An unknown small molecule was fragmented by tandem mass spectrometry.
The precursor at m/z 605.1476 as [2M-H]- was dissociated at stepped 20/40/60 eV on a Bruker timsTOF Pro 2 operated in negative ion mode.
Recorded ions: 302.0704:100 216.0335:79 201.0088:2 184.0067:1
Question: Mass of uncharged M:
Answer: 303.0777
Question: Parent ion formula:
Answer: C24H33N2O12S2-
Question: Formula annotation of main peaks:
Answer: 302.0704 C12H16NO6S-, 216.0335 C8H10NO4S-
Question: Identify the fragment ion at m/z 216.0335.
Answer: C8H10NO4S-
Question: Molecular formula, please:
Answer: C12H17NO6S
Question: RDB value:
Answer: 5
Question: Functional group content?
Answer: carboxylic acid; methoxy; sulfonamide; benzene ring
Question: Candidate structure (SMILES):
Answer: COc1ccc(S(=O)(=O)NCC(C)C(=O)O)c(OC)c1
Question: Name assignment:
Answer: 3-(2,4-dimethoxybenzenesulfonamido)-2-methylpropanoic acid
